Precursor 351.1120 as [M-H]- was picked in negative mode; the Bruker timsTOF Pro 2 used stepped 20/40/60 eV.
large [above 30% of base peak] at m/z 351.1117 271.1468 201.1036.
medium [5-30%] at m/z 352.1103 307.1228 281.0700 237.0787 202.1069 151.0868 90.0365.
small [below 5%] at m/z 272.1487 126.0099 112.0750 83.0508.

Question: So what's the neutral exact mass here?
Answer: 352.1190
Question: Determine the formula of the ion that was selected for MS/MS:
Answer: C17H20ClN2O4-
Question: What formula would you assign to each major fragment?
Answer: 307.1228 C16H20ClN2O2-; 281.0700 C13H14ClN2O3-; 271.1468 C16H19N2O2-; 201.1036 C12H13N2O-; 151.0868 C8H11N2O-
Question: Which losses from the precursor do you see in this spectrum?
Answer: CO2 (carbon dioxide) to 307.1228
Question: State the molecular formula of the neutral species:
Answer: C17H21ClN2O4
Question: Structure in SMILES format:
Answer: CCCC(=O)N1CCCC(C(=O)Nc2ccc(Cl)c(C(=O)O)c2)C1
